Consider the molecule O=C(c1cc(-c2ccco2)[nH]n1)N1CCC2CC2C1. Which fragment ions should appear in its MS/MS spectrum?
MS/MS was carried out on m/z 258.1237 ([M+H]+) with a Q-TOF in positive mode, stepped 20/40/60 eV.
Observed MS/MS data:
77.040	5	C6H5+
78.036	2	C5H4N+
79.056	2	C6H7+
81.071	5	C6H9+
106.030	12
133.040	3	C7H5N2O+
161.035	100	C8H5N2O2+
178.062	7	C8H8N3O2+
190.062	17	C9H8N3O2+
258.125	11	C14H16N3O2+
CCS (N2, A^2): 158.0
